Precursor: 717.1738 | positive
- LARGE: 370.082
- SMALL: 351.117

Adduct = [2M+Na]+
Neutral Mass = 347.0917
Formula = C16H14FN3O5
Instrument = Bruker timsTOF Pro 2
Collision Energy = 40 eV
Ccs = 240.1
